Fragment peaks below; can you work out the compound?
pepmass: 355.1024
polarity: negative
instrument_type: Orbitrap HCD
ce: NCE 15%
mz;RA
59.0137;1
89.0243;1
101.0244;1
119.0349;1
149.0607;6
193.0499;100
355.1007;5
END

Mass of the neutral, [M-H]- basis: 355.1024 + 1.0073 = 356.1097 Da
Accurate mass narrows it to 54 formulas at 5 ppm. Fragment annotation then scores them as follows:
C17H21FO5S +0.9 ppm, 100%
C10H13FN10O4 -2.4 ppm, 100%
C16H20O9 -3.0 ppm, 100%
C12H16F4N4O4 -3.1 ppm, 100%
Candidate C16H20O9 preferred (-3.0 ppm, RDBE 7); candidates such as C17H21FO5S achieve the same coverage only with more heteroatom kinds.
Can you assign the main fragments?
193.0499 C10H9O4-, loss of an anhydrohexose (C6H10O5)
149.0607 C9H9O2-, loss of C7H10O7
Compound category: Carbohydrates and carbohydrate conjugates
Top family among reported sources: Asteraceae
Name: 2-beta-D-Glucopyranosyloxy-4-methoxy-cis-cinnamic acid; Formula: C16H20O9; SMILES: COc1ccc(C=CC(=O)O)c(OC2OC(CO)C(O)C(O)C2O)c1
